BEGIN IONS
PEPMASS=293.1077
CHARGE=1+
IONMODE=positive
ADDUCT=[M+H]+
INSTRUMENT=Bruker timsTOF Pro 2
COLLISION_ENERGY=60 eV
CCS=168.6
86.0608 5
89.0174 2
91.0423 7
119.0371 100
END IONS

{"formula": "C13H16N4O2S", "fragments": "86.0608 C4H8NO+", "smiles": "CNC(=O)CCN(C)c1nnc(-c2ccc(O)cc2)s1", "name": "3-{[5-(4-hydroxyphenyl)-1,3,4-thiadiazol-2-yl](methyl)amino}-N-methylpropanamide"}
